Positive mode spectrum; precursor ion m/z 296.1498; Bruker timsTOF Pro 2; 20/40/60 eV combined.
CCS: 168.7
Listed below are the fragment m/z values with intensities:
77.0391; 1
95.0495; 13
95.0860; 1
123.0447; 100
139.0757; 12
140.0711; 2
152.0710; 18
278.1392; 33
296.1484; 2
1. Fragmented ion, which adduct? [M+H]+
2. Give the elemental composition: C15H21NO5
3. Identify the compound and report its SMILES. Cc1cc(C)c(C(=O)NCC(C(=O)O)C2CCOCC2)o1
4. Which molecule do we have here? 3-[(3,5-dimethylfuran-2-yl)formamido]-2-(oxan-4-yl)propanoic acid
